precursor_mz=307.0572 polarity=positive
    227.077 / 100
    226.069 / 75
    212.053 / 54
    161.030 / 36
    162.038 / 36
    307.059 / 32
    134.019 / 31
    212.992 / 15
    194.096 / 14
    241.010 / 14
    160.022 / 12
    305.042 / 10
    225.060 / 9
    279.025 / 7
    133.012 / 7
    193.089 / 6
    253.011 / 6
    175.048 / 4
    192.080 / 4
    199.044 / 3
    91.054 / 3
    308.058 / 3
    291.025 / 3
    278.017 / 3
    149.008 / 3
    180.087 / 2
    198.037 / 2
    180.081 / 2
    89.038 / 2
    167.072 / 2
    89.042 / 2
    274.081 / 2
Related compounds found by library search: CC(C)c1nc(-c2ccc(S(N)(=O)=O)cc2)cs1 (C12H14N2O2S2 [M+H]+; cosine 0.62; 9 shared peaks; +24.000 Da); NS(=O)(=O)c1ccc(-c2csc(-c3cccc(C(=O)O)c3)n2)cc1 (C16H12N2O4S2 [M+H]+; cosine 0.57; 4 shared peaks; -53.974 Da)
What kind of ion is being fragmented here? [M+H-NH3]+
Which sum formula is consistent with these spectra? C14H17N3O2S2
Annotated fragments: 227.077 C14H13NS+; 226.069 C14H12NS+; 212.053 C13H10NS+; 162.038 C9H8NS+; 161.030 C9H7NS+
Common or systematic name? 4-[2-(1-aminocyclopentyl)-1,3-thiazol-4-yl]benzene-1-sulfonamide
Connectivity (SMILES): NC1(c2nc(-c3ccc(S(N)(=O)=O)cc3)cs2)CCCC1
Which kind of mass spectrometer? Bruker timsTOF Pro 2
Which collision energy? 40 eV
Collision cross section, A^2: 180.7
